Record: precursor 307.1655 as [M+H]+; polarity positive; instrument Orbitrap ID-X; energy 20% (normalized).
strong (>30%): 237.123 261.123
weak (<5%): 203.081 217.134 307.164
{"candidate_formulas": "C16H28ClFS (-0.7 ppm), C16H22N2O4 (+0.9 ppm), C9H19F5N6 (-3.0 ppm); 11 CHNOPSFCl formulas within 5 ppm", "formula": "C16H22N2O4", "fragments": "261.123 C14H17N2O3+; 237.123 C12H17N2O3+", "neutral_losses": "C2H6O (ethanol) to 261.123", "smiles": "O=C(Nc1ccc2c(c1)N(CC)C(=O)C(C)(C)CO2)OCC"}
